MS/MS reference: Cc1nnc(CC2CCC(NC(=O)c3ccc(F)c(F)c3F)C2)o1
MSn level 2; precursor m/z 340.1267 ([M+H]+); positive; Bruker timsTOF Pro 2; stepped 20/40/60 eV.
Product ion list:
# High [above 30% of base peak]
159.0068 165.1030 340.1273
# Mid [5-30%]
99.0558 131.0106 176.0326
# Low [below 5%]
81.0137 126.0918 215.0431
